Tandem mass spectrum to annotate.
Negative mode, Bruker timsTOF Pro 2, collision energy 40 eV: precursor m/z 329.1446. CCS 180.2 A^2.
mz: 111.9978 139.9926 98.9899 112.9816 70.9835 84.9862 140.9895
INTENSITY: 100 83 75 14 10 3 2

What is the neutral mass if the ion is [M-H]-? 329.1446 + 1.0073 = 330.1519 Da.
Even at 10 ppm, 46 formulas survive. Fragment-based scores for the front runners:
C17H22N4OS +1.3 ppm, 100%
C14H23FN4O2S -2.1 ppm, 100%
C15H27N2O2PS -3.7 ppm, 100%
C16H27ClN2OS -4.2 ppm, 100%
Fragment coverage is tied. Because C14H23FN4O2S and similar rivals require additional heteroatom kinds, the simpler C17H22N4OS is chosen (+1.3 ppm; RDBE 9).
Explaining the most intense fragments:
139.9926 C4H2N3OS-, loss of C13H19N
111.9978 C3H2N3S-, loss of C14H19NO
98.9899 C4H3OS-, loss of C13H18N4
70.9835 C2HNS-, loss of C15H20N3O
Substructure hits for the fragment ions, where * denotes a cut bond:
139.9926 *C(=O)CSc1nnc[nH]1
111.9978 *CSc1nnc[nH]1
The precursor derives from 1-{3-[(4-methylphenyl)methyl]piperidin-1-yl}-2-(4H-1,2,4-triazol-3-ylsulfanyl)ethan-1-one (C17H22N4OS), SMILES Cc1ccc(CC2CCCN(C(=O)CSc3nnc[nH]3)C2)cc1.
